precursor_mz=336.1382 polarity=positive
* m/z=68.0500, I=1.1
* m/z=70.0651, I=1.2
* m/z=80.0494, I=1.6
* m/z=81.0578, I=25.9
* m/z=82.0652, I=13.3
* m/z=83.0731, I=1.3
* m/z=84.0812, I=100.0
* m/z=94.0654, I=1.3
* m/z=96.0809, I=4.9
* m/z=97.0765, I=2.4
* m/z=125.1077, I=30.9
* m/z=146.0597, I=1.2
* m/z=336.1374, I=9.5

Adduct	[M+H]+
Formula	C16H21N3O3S
Fragments	125.1077 C7H13N2+, 96.0809 C6H10N+, 84.0812 C5H10N+, 82.0652 C5H8N+, 81.0578 C5H7N+
Smiles	O=C1NCCc2ccc(S(=O)(=O)N3CCN4CCCC4C3)cc21
Instrument	Bruker timsTOF Pro 2
Collision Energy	40 eV
Ccs	171.9
